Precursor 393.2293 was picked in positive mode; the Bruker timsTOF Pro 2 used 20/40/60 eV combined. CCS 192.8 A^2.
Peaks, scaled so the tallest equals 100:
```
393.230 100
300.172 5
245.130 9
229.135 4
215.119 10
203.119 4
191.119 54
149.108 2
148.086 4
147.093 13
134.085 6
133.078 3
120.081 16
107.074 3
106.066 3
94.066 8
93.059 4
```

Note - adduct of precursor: [M+H]+. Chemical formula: C23H28N4O2. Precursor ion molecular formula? C23H29N4O2+. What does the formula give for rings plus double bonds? 12. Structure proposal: COc1cccc(-n2nc(C)c(C3COCCN3Cc3ccnc(C)c3)c2C)c1.
